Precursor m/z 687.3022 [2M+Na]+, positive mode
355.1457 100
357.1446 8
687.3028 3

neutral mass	332.1558
formula	C18H24N2O2S
instrument	Bruker timsTOF Pro 2
collision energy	stepped 20/40/60 eV
ccs	268.4
